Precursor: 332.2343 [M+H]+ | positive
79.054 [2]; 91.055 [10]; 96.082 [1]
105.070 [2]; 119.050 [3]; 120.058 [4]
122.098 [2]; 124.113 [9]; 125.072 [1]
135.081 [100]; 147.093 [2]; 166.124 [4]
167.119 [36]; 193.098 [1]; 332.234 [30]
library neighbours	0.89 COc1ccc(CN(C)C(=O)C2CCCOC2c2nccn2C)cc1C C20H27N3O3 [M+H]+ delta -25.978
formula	C19H29N3O2
fragments	167.119 C9H15N2O+, 135.081 C9H11O+, 91.055 C7H7+
groups	methoxy, tertiary amine, urea, benzene ring, piperidine
smiles	c1cc(OC)c(C)cc1CN(C)C(=O)NC1CCN(C2CC2)CC1
name	1-(1-cyclopropylpiperidin-4-yl)-3-[(4-methoxy-3-methylphenyl)methyl]-3-methylurea
instrument	Bruker timsTOF Pro 2
collision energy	20/40/60 eV combined
ccs	183.4
